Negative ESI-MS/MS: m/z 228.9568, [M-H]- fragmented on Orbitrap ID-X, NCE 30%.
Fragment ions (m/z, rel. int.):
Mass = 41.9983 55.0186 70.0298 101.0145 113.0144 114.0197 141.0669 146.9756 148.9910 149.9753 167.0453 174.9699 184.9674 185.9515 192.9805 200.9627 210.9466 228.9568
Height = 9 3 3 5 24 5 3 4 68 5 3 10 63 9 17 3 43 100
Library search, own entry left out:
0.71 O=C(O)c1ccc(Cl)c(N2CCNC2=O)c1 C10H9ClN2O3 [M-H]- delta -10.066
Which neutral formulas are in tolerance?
C6H8ClFO2S2 (+1.1 ppm), C7H4ClN2O3P (-3.2 ppm), C9HF3O2S (-3.7 ppm), C8H4Cl2N2O2 (-3.9 ppm), C5H7ClO6S (-4.8 ppm); 8 CHNOPSFCl formulas within 5 ppm
What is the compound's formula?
C8H4Cl2N2O2
Determine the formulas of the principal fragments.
210.9466 C8HCl2N2O-, 192.9805 C8H2ClN2O2-, 184.9674 C7H3Cl2N2-, 148.9910 C7H2ClN2-, 113.0144 C7HN2-
What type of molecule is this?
Indoles and derivatives / Hydroxyindoles
Functional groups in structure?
benzene ring, indole, aryl chloride
Propose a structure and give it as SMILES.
O=Nc1c(O)[nH]c2c(Cl)c(Cl)ccc12
